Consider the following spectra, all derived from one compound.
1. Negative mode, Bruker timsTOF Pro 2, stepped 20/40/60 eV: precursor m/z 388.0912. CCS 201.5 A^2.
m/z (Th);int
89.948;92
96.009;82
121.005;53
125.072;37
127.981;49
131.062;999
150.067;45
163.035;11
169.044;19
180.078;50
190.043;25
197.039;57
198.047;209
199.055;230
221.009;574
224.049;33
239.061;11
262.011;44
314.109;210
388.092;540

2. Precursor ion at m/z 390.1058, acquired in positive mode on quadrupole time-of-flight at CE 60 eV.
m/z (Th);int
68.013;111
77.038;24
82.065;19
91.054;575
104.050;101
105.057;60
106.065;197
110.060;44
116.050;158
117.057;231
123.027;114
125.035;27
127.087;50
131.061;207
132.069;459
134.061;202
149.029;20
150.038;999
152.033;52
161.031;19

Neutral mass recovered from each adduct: 389.0985 from 388.0912 as [M-H]-, 389.0985 from 390.1058 as [M+H]+.
- Provide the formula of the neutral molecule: C17H19N5O2S2
- Which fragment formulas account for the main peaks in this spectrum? from the [M-H]- precursor, 262.011 C11H8N3OS2-; 197.039 C8H9N2O2S-; 125.072 C6H9N2O-; 121.005 C5HN2O2-; 96.009 C4H2NO2-
- Canonical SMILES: c1(SCC(=O)Nc2cc(C(C)C)no2)nnc(Nc2ccccc2C)s1
